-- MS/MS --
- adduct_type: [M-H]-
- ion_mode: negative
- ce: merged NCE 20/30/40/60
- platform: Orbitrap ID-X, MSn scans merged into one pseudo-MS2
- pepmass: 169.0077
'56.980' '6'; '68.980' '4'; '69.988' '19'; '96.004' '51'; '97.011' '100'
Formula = C6H6N2O2S
Smiles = O=C(O)c1snnc1C1CC1
